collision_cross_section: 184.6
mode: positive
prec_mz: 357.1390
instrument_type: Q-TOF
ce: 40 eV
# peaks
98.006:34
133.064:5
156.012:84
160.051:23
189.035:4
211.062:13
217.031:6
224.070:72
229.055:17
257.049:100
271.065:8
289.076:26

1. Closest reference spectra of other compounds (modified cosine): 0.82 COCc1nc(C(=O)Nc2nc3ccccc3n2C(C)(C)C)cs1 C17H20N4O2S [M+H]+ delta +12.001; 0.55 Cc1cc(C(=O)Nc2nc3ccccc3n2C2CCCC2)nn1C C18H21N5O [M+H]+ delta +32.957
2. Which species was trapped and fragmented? [M+H]+
3. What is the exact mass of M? 356.1307
4. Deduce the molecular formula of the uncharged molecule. C18H20N4O2S
5. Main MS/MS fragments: 257.049 C12H9N4OS+, 156.012 C6H6NO2S+, 98.006 C4H4NS+
6. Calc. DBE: 11
7. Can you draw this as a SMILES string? c12ccccc1n(C1CCCC1)c(NC(=O)c1csc(COC)n1)n2
